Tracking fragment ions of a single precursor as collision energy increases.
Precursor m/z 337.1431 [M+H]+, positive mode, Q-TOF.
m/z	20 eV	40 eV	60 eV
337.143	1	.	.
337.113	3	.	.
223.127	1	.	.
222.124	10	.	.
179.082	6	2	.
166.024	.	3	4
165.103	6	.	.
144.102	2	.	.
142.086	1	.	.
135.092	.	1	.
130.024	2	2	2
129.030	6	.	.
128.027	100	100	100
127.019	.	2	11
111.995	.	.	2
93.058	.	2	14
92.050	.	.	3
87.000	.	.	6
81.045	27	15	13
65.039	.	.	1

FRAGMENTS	128.027 C6H7ClN+, 93.058 C6H7N+, 81.045 C4H5N2+
FORMULA	C16H21ClN4O2
SMILES	CN(Cc1cc(Cl)cn1C)C(=O)C1CCCOC1c1cn[nH]c1
NAME	(2R,3R)-N-[(4-chloro-1-methyl-1H-pyrrol-2-yl)methyl]-N-methyl-2-(1H-pyrazol-4-yl)oxane-3-carboxamide
